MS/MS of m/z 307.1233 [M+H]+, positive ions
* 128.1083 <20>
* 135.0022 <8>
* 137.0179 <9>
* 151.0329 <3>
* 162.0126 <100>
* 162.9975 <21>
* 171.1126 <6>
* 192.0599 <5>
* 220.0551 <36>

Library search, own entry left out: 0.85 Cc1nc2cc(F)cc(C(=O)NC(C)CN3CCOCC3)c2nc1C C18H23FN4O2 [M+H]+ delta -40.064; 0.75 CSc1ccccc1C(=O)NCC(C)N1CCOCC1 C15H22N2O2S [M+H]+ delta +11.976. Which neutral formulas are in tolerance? C11H19FN4O3S (-0.5 ppm), C8H17F3N4O5 (+3.0 ppm), C14H18N4O2S (+3.2 ppm), C11H17ClF2N6 (-3.6 ppm), C8H18ClF3N6O (-7.3 ppm); 43 CHNOPSFCl formulas within 10 ppm. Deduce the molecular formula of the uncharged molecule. C14H18N4O2S. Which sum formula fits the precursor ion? C14H19N4O2S+. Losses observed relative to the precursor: C4H9NO (morpholine) to 220.0551. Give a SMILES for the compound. CC(CN1CCOCC1)NC(=O)c1nc2cccnc2s1. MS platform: Bruker timsTOF Pro 2. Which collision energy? 40 eV. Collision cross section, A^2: 172.8.
